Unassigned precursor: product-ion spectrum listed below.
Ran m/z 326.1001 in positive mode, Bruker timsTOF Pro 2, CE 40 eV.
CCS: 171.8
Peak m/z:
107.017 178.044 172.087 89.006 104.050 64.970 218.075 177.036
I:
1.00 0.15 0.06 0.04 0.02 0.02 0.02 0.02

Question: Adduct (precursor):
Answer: [M+H]+
Question: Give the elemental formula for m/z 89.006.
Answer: C3H5OS+
Question: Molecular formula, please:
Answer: C14H19N3O2S2
Question: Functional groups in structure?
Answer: sulfone; thioether; benzene ring
Question: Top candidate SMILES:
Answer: CC(C)S(=O)(=O)CCCSc1nnc(-c2ccccc2)[nH]1
